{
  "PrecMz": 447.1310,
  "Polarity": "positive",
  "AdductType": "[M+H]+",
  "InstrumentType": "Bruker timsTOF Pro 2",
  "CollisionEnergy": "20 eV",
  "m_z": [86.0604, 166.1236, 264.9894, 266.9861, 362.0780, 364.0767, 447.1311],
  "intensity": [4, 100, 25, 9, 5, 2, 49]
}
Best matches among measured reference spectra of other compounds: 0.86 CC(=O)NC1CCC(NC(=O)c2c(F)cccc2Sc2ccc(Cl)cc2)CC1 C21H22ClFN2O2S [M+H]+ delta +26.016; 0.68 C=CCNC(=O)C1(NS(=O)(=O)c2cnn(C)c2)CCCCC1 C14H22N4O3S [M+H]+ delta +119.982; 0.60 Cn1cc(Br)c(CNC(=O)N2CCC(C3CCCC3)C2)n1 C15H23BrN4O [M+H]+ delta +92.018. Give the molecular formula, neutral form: C23H24ClFN2O2S. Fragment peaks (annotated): 362.0780 C19H18ClFNOS+; 264.9894 C13H7ClFOS+; 86.0604 C4H8NO+. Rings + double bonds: 12. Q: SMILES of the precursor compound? O=C(NC1CCC(N2CCCC2=O)CC1)c1c(F)cccc1Sc1ccc(Cl)cc1.
